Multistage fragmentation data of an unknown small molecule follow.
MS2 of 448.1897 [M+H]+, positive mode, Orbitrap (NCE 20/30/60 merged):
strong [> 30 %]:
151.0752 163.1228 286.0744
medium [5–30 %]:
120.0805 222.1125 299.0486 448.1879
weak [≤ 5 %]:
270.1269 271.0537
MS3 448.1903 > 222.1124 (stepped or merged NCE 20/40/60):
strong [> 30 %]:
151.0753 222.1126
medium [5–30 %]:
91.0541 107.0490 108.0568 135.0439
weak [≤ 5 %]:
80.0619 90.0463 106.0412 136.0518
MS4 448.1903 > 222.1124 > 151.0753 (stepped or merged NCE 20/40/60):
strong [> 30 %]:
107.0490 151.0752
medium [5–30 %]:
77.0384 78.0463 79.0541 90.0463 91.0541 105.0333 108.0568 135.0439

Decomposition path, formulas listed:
C22H30N3O5S+ -(C10H14N2O2S)-> C12H16NO3+ -(C3H5NO)-> C9H11O2+
Formula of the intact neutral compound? C22H29N3O5S
What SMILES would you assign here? c1(OC)cc(CC(=O)NCCS(=O)(=O)N2CCN(c3ccccc3)CC2)ccc1OC
